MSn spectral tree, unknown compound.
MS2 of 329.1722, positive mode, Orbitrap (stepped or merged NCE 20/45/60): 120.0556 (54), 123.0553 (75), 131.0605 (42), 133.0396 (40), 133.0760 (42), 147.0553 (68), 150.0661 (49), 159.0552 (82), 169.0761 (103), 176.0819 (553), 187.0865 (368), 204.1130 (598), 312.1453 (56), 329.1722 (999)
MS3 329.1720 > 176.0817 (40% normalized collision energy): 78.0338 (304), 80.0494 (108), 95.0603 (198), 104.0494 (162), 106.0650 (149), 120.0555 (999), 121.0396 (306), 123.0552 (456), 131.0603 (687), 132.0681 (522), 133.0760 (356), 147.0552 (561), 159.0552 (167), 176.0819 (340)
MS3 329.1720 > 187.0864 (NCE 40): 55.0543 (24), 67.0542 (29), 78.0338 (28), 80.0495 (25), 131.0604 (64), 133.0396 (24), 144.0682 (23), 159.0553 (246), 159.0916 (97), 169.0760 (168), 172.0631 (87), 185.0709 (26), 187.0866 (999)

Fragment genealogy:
C16H21N6O2+ -(C7H11N3O)-> C9H10N3O+
C16H21N6O2+ -(C5H10N4O)-> C11H11N2O+
adduct: [M+H]+
formula: C16H20N6O2
smiles: CNC(=O)c1ccn(C2CCCN(c3ccncc3C(N)=O)C2)n1
